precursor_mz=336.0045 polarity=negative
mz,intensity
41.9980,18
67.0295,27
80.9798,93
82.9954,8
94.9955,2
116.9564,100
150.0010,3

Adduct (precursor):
[M-H]-
What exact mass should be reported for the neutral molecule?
337.0110
Formula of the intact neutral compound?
C14H12ClN3OS2
Which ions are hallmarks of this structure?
41.9980 = cyanate
Groups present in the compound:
amide; thiophene; pyrazole; aryl chloride
Assigned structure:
C(=O)(NCC(c1cccs1)n1cccn1)c1ccc(Cl)s1
Instrument:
Orbitrap ID-X
Which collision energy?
60% (normalized)
